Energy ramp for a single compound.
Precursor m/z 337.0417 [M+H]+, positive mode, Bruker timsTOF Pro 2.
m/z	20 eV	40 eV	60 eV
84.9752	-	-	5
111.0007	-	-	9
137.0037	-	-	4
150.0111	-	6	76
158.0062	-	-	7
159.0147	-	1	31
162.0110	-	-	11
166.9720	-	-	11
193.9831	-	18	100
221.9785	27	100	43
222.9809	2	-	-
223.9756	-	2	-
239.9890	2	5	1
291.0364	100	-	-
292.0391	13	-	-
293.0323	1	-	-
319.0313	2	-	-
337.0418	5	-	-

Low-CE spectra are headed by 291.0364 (C14H12ClN2OS+); high-CE spectra are headed by 193.9831 (C9H5ClNS+).
Formula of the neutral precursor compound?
C15H13ClN2O3S
Any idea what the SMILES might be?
O=C(NC1(C(=O)O)CCC1)c1csc(-c2ccc(Cl)cc2)n1
Chemical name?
1-[2-(4-chlorophenyl)-1,3-thiazole-4-amido]cyclobutane-1-carboxylic acid
